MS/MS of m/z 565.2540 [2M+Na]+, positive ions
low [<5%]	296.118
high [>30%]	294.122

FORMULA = C15H17N3O2
FRAGMENTS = 294.122 C15H17N3NaO2+
INSTRUMENT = Bruker timsTOF Pro 2
COLLISION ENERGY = 40 eV
CCS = 240.1
